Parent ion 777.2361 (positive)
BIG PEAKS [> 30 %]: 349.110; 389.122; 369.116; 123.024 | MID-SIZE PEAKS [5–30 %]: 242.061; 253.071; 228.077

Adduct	[2M+H]+
Neutral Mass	388.1147
Formula	C19H15F3N4O2
Fragments	389.122 C19H16F3N4O2+, 369.116 C19H15F2N4O2+, 349.110 C19H14FN4O2+
Rdbe	13
Smiles	Cc1[nH]nc(C(F)F)c1NC(=O)c1cccc(NC(=O)c2ccc(F)cc2)c1
Instrument	Bruker timsTOF Pro 2
Collision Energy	stepped 20/40/60 eV
Ccs	285.3
